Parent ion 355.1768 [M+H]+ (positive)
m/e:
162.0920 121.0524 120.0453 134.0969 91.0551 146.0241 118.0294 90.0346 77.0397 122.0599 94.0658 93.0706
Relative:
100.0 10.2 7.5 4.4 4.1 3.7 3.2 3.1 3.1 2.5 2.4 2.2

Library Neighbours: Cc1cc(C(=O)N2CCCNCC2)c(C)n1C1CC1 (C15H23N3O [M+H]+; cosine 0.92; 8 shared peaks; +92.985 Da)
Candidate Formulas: C19H22N4O3 (+0.9 ppm), C16H29ClF2N2S (-3.6 ppm), C9H23ClF4N8 (+7.0 ppm), C16H32ClO4P (-8.9 ppm); 54 CHNOPSFCl formulas within 10 ppm
Formula: C19H22N4O3
Precursor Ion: C19H23N4O3+
Fragments: 162.0920 C10H12NO+; 134.0969 C9H12N+; 120.0453 C7H6NO+
Diagnostic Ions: 77.0397 = phenyl
Smiles: Cc1cc(C(=O)Nc2cccc(C(=O)NCC(N)=O)c2)c(C)n1C1CC1
Name: N-{3-[(carbamoylmethyl)carbamoyl]phenyl}-1-cyclopropyl-2,5-dimethyl-1H-pyrrole-3-carboxamide
Instrument: Bruker timsTOF Pro 2
Collision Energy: 60 eV
Ccs: 196.7
